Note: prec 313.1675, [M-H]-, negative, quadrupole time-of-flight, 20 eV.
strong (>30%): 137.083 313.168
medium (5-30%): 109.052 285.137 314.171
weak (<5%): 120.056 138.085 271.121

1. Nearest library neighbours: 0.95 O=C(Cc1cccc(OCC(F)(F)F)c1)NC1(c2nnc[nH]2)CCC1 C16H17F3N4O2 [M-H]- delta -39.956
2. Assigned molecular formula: C17H22N4O2
3. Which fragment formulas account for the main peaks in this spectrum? 285.137 C15H17N4O2-; 271.121 C14H15N4O2-; 137.083 C6H9N4-; 120.056 C6H6N3-; 109.052 C4H5N4-
4. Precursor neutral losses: C2H4 (ethylene) to 285.137; C3H6 (propene) to 271.121
5. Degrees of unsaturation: 9
6. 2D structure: CC(C)Oc1ccccc1CC(=O)NC1(c2nnc[nH]2)CCC1
7. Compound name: 2-[2-(propan-2-yloxy)phenyl]-N-[1-(4H-1,2,4-triazol-3-yl)cyclobutyl]acetamide
